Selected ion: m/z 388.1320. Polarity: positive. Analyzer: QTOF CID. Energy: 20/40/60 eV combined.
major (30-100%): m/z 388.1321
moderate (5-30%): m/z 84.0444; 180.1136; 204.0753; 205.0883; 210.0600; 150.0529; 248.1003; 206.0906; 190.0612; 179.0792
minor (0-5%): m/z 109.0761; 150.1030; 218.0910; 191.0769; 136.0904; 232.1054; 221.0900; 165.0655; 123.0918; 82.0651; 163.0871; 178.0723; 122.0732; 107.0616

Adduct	[M+H]+
Formula	C14H21F4N3O3S
Fragments	210.0600 C7H13FNO3S+; 180.1136 C9H14N3O+; 84.0444 C4H6NO+
Rdbe	4
Smiles	Cc1nn(CC(F)(F)F)c(C)c1C1COCCN1S(=O)(=O)CCCF
